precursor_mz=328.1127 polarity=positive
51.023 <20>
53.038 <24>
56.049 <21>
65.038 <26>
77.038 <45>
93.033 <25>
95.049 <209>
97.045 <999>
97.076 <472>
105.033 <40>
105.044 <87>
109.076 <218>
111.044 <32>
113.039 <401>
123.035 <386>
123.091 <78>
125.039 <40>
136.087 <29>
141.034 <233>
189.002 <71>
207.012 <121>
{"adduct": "[M+H]+", "formula": "C14H18FN3O3S", "fragments": "189.002 C7H6FO3S+; 123.091 C7H11N2+; 113.039 C6H6FO+; 109.076 C6H9N2+; 105.044 C6H5N2+; 97.076 C5H9N2+; 97.045 C6H6F+; 77.038 C6H5+", "smiles": "c1(C)cc(C)nn1CCNS(=O)(=O)c1cc(F)ccc1OC", "instrument": "Orbitrap ID-X", "collision_energy": "60% (normalized)"}
